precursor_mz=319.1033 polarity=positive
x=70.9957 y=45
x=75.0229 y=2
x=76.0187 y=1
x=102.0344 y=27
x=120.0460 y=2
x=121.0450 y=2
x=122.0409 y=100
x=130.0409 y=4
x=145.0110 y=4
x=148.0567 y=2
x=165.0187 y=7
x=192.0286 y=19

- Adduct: [M+H]+
- Which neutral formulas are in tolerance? C20H12F2N2 (-2.6 ppm), C15H15FN4OS (+3.0 ppm), C11H20F2O6S (+3.6 ppm), C18H14N4S (+6.6 ppm), C12H19FN4OS2 (-7.6 ppm); 65 CHNOPSFCl formulas within 10 ppm
- Formula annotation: C15H15FN4OS
- PRECURSOR_FORMULA: C15H16FN4OS+
- Give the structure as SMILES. Cc1nc(CN(C)Cc2csc(-c3ccccc3F)n2)no1
- Instrument: Bruker timsTOF Pro 2
- Which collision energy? 60 eV
